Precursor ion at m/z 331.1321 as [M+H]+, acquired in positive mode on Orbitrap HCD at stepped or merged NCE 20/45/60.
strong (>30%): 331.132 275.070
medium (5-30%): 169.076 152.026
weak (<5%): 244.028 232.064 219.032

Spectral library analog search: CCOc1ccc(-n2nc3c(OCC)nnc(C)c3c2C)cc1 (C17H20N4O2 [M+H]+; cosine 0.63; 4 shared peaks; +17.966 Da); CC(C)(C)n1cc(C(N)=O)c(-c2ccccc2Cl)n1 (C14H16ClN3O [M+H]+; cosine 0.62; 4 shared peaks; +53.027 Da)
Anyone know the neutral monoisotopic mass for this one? 330.1247
What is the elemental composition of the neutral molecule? C17H19ClN4O
Note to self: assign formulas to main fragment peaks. 275.070 C13H12ClN4O+
Can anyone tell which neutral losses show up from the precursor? C4H8 (butene) to 275.070
Top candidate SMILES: CCCCOc1nnc(C)c2c(C)n(-c3ccccc3Cl)nc12
